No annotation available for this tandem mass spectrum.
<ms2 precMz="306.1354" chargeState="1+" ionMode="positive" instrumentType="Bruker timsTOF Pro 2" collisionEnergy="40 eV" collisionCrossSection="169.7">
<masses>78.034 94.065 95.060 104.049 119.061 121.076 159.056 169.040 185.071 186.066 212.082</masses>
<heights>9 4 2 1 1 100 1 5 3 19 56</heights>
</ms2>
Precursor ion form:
[M+H]+
Elemental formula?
C17H15N5O
Inferred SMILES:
c1ccc(NCCNc2ncnc3c2oc2ccccc23)nc1
